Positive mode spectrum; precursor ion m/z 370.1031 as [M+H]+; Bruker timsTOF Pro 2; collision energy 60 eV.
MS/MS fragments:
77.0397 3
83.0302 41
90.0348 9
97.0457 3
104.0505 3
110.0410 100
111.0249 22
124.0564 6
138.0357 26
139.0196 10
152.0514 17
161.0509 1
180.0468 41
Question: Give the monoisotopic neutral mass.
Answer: 369.0947
Question: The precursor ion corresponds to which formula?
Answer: C19H17FN3O2S+
Question: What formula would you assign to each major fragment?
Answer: 152.0514 C8H7FNO+; 138.0357 C7H5FNO+; 124.0564 C7H7FN+; 110.0410 C6H5FN+
Question: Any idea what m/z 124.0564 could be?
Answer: C7H7FN+
Question: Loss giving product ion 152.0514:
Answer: C11H10N2OS
Question: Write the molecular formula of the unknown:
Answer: C19H16FN3O2S
Question: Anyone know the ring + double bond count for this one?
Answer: 13
Question: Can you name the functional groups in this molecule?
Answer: amide, benzene ring, thiazole, aryl fluoride
Question: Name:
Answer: 5-acetamido-2-fluoro-N-(4-methyl-1,3-thiazol-2-yl)-N-phenylbenzamide
Question: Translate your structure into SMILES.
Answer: CC(=O)Nc1ccc(F)c(C(=O)N(c2ccccc2)c2nc(C)cs2)c1
